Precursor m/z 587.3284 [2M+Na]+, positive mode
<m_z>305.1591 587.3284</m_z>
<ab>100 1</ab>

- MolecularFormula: C13H22N4O3
- Ion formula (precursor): C26H44N8NaO6+
- Top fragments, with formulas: 305.1591 C13H22N4NaO3+
- MS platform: Bruker timsTOF Pro 2
- Which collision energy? 20 eV
- CCS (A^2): 237.8
